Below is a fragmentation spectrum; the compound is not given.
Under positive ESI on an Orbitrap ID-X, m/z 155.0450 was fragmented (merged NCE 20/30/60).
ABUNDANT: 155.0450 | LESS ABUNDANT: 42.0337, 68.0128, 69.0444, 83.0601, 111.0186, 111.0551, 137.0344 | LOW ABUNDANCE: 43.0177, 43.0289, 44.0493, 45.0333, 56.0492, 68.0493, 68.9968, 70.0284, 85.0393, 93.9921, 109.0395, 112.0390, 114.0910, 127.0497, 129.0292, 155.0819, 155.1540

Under [M+H]+, neutral M equals 155.0450 - 1.0073 = 154.0377 Da.
We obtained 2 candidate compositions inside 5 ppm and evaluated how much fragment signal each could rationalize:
C4H8F2N2S +0.6 ppm, 48%
C6H6N2O3 -0.8 ppm, 99%
The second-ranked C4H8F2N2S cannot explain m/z 111.0551, whereas C6H6N2O3 assigns it as C5H7N2O+.
best_formula=C6H6N2O3 ppm_error=-0.8 rdbe=5
Key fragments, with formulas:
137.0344 C6H5N2O2+, loss of water (H2O)
111.0551 C5H7N2O+, loss of carbon dioxide (CO2)
111.0186 C4H3N2O2+, loss of C2H4O
83.0601 C4H7N2+, loss of C2O3
69.0444 C3H5N2+, loss of C3H2O3
These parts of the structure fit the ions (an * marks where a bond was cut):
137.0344 *C(=O)c1cnn2c1OCC2
111.0551 *c1cnn2c1OCC2
111.0186 *c1c(C(=O)O)cnn1*
The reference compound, OC(=O)c1cnn2c1OCC2, has the formula C6H6N2O3.
